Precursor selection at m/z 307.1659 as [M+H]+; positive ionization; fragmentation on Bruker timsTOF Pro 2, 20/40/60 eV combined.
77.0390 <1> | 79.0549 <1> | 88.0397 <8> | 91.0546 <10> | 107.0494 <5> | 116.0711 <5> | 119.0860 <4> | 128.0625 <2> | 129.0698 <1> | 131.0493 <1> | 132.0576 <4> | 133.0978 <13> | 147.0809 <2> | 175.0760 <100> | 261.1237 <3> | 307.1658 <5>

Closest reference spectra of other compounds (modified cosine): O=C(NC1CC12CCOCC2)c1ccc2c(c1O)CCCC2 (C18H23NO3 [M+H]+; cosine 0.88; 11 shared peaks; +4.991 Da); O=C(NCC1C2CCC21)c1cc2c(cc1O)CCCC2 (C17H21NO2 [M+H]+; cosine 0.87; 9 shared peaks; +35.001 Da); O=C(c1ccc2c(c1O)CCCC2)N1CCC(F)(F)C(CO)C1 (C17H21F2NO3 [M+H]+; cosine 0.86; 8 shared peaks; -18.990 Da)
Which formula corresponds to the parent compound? C16H22N2O4
Please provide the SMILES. c1(O)cc2c(cc1C(=O)NCCNC(=O)OCC)CCCC2
